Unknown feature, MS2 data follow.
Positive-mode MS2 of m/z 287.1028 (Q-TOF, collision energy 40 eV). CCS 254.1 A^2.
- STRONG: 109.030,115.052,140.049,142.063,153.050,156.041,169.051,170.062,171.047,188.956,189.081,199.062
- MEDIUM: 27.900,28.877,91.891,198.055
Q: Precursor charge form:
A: [M+H]+
Q: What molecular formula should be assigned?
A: C15H14N2O4
Q: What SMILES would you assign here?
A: c1(OCc2ccoc2C(=O)N(C)OC)cccc(C#N)c1
Q: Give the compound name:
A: 3-[(3-cyanophenoxy)methyl]-N-methoxy-N-methylfuran-2-carboxamide
